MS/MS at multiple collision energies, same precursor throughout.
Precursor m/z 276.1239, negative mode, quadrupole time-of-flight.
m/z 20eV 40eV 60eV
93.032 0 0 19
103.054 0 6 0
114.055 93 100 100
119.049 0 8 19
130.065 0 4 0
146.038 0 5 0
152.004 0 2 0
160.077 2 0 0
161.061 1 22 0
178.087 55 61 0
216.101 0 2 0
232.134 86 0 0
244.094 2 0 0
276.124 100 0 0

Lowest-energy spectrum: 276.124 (C15H18NO4-) on top. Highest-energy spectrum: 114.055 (C5H8NO2-) on top.
1. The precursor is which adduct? [M-H]-
2. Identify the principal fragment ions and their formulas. 232.134 C14H18NO2-, 178.087 C10H12NO2-, 161.061 C10H9O2-, 119.049 C8H7O-, 114.055 C5H8NO2-
3. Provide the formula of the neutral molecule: C15H19NO4
4. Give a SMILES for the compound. COc1cccc(CCC(=O)N2CCC(C(=O)O)C2)c1
